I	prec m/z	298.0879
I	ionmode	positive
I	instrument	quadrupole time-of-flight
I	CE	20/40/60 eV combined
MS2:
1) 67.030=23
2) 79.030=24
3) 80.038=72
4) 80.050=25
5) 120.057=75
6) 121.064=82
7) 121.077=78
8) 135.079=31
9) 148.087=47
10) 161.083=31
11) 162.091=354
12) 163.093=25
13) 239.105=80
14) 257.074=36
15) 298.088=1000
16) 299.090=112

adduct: [M+H]+
formula: C13H11N7S
smiles: C(#N)c1nccnc1Sc1nc2nc(C)c(C)c(C)n2n1
